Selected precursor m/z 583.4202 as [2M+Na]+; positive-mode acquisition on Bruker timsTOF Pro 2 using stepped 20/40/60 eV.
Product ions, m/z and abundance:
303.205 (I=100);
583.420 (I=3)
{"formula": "C16H28N2O2", "fragments": "303.205 C16H28N2NaO2+"}
